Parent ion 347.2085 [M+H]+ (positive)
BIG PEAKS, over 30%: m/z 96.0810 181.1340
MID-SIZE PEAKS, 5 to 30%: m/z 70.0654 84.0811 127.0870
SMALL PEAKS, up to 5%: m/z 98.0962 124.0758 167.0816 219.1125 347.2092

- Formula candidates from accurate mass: C11H26N10OS (+0.1 ppm), C18H26N4O3 (+2.1 ppm), C17H31ClN2O3 (-3.2 ppm); 28 CHNOPSFCl formulas within 10 ppm
- Formula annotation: C18H26N4O3
- Peak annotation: 181.1340 C10H17N2O+, 127.0870 C6H11N2O+, 124.0758 C7H10NO+, 96.0810 C6H10N+, 84.0811 C5H10N+, 70.0654 C4H8N+
- Characteristic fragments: 84.0811 = tetrahydropyridinium (piperidine type)
- Best-matching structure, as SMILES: C=CCNC(=O)CN1CCC(Oc2ccc(C(=O)N(C)C)cn2)CC1
- MS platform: Bruker timsTOF Pro 2
- Which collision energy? stepped 20/40/60 eV
- CCS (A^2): 199.9
